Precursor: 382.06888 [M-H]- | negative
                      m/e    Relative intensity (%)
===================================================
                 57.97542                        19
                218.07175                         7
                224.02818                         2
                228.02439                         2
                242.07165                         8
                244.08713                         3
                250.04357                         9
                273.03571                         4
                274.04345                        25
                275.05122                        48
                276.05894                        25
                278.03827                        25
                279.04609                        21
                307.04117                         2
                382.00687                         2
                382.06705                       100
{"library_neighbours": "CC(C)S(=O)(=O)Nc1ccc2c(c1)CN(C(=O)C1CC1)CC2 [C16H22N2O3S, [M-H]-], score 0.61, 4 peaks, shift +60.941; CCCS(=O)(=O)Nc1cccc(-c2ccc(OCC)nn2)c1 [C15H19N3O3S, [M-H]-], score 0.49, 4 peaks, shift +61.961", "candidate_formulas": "C19H17N3O2S2 (-0.2 ppm), C21H12F3NO3 (-2.0 ppm), C13H19ClF5NO2S (+4.3 ppm); 84 CHNOPSFCl formulas within 5 ppm", "formula": "C19H17N3O2S2", "precursor_ion": "C19H16N3O2S2-", "fragments": "276.05894 C16H10N3S-, 274.04345 C16H8N3S-", "smiles": "CC(C)S(=O)(=O)c1ccc2nccc(Nc3ccc4scnc4c3)c2c1", "instrument": "Orbitrap ID-X, MSn scans merged into one pseudo-MS2", "collision_energy": "stepped or merged NCE 20/40/45/60"}
